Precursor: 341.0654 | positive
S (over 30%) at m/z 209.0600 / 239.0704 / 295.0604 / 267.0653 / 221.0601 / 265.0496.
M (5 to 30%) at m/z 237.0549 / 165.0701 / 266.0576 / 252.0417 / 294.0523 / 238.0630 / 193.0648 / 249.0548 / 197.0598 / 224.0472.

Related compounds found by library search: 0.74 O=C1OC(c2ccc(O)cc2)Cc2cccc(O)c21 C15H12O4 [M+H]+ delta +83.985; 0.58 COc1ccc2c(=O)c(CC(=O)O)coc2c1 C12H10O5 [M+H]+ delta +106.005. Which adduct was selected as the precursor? [M+H]+. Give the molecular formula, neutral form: C18H12O7. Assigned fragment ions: 295.0604 C17H11O5+, 267.0653 C16H11O4+, 239.0704 C15H11O3+. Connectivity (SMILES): COc1c2c(cc3oc4cccc(O)c4c(=O)c13)OC1OC=CC21O. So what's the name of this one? Austocystin I. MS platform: Orbitrap ID-X. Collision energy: NCE 60%.
